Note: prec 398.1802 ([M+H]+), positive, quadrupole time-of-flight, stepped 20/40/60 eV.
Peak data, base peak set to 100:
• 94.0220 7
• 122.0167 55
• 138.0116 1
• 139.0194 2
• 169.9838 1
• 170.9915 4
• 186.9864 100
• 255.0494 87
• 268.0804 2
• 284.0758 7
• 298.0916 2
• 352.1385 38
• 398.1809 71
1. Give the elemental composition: C20H28FNO4S
2. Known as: 1-[5-(cyclopentanesulfonyl)-2-fluorobenzoyl]-3-(ethoxymethyl)piperidine
3. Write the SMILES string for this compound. CCOCC1CCCN(C(=O)c2cc(S(=O)(=O)C3CCCC3)ccc2F)C1
